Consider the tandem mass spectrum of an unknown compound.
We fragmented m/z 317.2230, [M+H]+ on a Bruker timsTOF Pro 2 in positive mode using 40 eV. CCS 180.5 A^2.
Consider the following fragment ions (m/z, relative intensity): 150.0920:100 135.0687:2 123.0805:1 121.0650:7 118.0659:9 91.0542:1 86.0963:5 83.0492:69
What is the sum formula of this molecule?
C19H28N2O2
Canonical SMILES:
COc1ccc(C(CNC(=O)C2CC2C)N2CCCCC2)cc1
